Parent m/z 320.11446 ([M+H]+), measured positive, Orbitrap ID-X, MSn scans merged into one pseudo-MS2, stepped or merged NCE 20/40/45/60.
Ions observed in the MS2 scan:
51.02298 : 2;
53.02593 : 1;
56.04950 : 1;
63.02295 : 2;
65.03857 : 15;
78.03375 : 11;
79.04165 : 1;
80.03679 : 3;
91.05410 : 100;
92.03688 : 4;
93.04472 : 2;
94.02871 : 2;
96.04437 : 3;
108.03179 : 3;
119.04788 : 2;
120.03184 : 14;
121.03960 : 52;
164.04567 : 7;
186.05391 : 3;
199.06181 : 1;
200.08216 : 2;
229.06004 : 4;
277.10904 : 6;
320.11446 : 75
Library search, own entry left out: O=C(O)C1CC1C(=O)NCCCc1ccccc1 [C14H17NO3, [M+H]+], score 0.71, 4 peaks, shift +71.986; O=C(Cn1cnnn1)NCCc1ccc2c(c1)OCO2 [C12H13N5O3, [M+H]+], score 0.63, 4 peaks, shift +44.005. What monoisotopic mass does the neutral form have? 319.1069. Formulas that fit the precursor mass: C17H13N5O2 (+0.8 ppm), C10H23Cl2N3O4 (+1.9 ppm), C11H19Cl2N7 (-2.2 ppm); 27 CHNOPSFCl formulas within 5 ppm. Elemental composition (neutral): C17H13N5O2. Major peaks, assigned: 229.06004 C10H7N5O2+, 164.04567 C7H6N3O2+, 91.05410 C7H7+. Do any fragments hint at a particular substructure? 91.05410 = benzyl/tropylium. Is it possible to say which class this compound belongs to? Organic oxygen compounds > Organooxygen compounds > Ethers. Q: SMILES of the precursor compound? O=c1nc(Oc2cnn(Cc3ccccc3)c2)[nH]c2cnccc12.
